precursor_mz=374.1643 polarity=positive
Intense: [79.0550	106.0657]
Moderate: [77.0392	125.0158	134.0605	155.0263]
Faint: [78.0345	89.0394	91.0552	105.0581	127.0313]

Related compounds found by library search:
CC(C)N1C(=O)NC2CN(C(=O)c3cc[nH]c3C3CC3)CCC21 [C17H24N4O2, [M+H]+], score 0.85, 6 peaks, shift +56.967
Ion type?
[M+H]+
Monoisotopic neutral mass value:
373.1557
Which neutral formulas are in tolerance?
C18H20F5N3 (-1.9 ppm), C20H24ClN3O2 (+3.5 ppm), C14H29ClFN3O3S (-8.6 ppm), C13H29ClFN5S2 (+8.9 ppm); 74 CHNOPSFCl formulas within 10 ppm
Top-ranked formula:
C20H24ClN3O2
Elemental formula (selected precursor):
C20H25ClN3O2+
Give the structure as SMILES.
COc1ccc(Cl)cc1CN1CCN(C(=O)c2cc[nH]c2C2CC2)CC1
Which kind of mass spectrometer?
Bruker timsTOF Pro 2
CE:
60 eV
Collision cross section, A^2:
194.7
